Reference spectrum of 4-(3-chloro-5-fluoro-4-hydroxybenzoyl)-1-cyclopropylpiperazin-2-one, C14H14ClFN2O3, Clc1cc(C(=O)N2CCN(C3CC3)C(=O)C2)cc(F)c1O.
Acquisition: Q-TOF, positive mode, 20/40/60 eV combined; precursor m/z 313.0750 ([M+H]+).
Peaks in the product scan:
<pre>
81.0141;3 C5H2F+
84.0811;3 C5H10N+
109.0089;8 C6H2FO+
112.0998;12 C6H12N2+
113.1073;11 C6H13N2+
116.9905;33 C5H3ClF+
141.1024;4 C7H13N2O+
144.9854;10 C6H3ClFO+
172.9807;100 C7H3ClFO2+
216.0224;26 C9H8ClFNO2+
256.0537;12 C12H12ClFNO2+
285.0803;22 C13H15ClFN2O2+
</pre>
